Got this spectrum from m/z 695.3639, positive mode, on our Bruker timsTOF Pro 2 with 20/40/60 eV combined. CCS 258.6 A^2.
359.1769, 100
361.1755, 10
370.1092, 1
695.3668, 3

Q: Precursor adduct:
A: [2M+Na]+
Q: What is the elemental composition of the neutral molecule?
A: C18H28N2O2S
